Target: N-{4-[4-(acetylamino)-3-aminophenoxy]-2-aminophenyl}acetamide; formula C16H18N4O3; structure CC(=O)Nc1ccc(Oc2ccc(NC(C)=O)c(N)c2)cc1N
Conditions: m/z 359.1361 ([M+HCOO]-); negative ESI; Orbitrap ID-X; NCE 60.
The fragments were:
41.0028(3) [C2HO-]; 44.9977(46); 121.0404(17) [C6H5N2O-]; 122.0482(43) [C6H6N2O-]; 165.0667(8) [C8H9N2O2-]; 229.1096(100) [C12H13N4O-]; 253.1096(5) [C14H13N4O-]; 271.1205(6) [C14H15N4O2-]
